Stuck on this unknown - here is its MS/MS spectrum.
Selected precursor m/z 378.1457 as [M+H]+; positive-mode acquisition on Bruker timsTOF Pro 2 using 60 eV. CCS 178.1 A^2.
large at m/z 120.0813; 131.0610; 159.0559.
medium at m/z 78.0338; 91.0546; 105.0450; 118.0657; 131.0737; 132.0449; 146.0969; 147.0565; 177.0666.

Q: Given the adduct [M+H]+, what is the neutral mass? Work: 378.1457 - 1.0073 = 377.1384 Da.
106 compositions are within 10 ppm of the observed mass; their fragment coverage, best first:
C16H22F3N3O2S -0.2 ppm, 100%
C14H19N9O2S +0.5 ppm, 100%
C18H20FN3O5 -0.7 ppm, 100%
C21H19N3O4 +2.3 ppm, 100%
C11H17F2N9O4 +3.4 ppm, 100%
Result: C21H19N3O4 (+2.3 ppm, RDBE 14). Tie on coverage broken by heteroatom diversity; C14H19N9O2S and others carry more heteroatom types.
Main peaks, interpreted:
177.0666 C9H9N2O2+, loss of C12H11NO2
159.0559 C9H7N2O+, loss of C12H13NO3
131.0610 C8H7N2+, loss of C13H13NO4
120.0813 C8H10N+, loss of C13H10N2O4
91.0546 C7H7+, loss of C14H13N3O4
Cleaved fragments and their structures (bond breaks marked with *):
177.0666 *OCc1cc(=O)n2ccccc2n1
159.0559 *Cc1cc(=O)n2ccccc2n1
120.0813 *CN(*)c1ccc(C)cc1
91.0546 *c1ccc(C)cc1
Everything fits {4-oxo-4H-pyrido[1,2-a]pyrimidin-2-yl}methyl 1-(4-methylphenyl)-5-oxopyrrolidine-3-carboxylate, C21H19N3O4, SMILES Cc1ccc(N2CC(C(=O)OCc3cc(=O)n4ccccc4n3)CC2=O)cc1.
Without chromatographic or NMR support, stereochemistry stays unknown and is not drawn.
